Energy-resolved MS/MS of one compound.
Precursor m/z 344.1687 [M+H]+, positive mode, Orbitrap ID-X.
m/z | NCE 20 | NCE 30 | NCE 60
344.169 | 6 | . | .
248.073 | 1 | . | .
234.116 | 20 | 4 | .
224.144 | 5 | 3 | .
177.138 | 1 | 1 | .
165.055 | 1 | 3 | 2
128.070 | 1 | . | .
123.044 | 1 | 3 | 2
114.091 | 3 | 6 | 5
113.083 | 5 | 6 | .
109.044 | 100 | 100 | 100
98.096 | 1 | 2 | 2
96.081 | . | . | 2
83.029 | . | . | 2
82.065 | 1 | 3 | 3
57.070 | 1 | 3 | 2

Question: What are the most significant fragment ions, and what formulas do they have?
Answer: 234.116 C10H20NO3S+, 109.044 C7H6F+
Question: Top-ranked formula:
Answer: C17H26FNO3S
Question: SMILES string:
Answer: CCCCS(=O)(=O)N1CCC(COCc2ccc(F)cc2)CC1
